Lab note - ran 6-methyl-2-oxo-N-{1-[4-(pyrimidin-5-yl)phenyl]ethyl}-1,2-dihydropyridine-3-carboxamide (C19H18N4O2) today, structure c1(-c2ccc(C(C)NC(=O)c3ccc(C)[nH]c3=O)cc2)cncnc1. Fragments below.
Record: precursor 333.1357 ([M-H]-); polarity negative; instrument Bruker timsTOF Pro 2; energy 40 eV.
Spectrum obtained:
- [66.036,5] [C4H4N-]
- [107.038,100]
- [108.046,83] [C6H6NO-]
- [135.033,30]
- [151.051,3] [C7H7N2O2-]
- [155.062,25] [C10H7N2-]
- [300.101,14] [C18H12N4O-]
- [315.125,8] [C19H15N4O-]
- [318.114,54] [C18H14N4O2-]
- [333.137,28] [C19H17N4O2-]
